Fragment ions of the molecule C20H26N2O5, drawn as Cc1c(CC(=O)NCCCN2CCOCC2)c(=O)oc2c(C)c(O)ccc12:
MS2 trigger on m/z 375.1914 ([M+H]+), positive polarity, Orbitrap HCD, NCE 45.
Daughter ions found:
mz,intensity
203.0706,100
288.1234,37
231.0655,22
128.1072,3
230.0819,2
